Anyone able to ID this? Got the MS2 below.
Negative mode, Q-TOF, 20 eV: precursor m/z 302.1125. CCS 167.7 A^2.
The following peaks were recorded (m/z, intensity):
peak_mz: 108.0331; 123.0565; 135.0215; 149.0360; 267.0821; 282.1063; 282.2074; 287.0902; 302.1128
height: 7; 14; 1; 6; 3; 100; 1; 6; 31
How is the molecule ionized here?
[M-H]-
Which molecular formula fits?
C13H16F3N3O2
What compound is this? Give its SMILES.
COc1ccc(NC(=O)N2CCCC(C(F)(F)F)C2)cn1
